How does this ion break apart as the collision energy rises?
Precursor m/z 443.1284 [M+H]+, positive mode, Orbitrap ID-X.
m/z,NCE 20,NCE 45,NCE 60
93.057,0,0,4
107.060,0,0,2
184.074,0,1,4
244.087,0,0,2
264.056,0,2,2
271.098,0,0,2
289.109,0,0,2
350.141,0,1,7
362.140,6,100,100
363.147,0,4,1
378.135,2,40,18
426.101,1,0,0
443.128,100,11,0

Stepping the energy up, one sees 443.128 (C23H19N6O2S+) lose its lead to 362.140 (C23H16N5+).
{"fragments": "362.140 C23H16N5+", "formula": "C23H18N6O2S", "smiles": "NS(=O)(=O)c1ccc(Nc2nc(-c3cccc(-c4ccccc4)c3)c3[nH]cnc3n2)cc1", "name": "CDK2 inhibitor 73"}
